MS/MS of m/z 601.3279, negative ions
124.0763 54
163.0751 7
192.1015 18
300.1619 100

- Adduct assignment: [2M-H]-
- What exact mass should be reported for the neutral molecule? 301.1678
- Which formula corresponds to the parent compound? C18H23NO3
- Which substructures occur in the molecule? carboxylic acid, amide, benzene ring
- Enter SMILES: c1ccc(C)cc1CC(CNC(=O)C1CC=CCC1)C(=O)O
- Which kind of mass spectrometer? Bruker timsTOF Pro 2
- Collision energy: 60 eV
- Collision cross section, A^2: 250.0
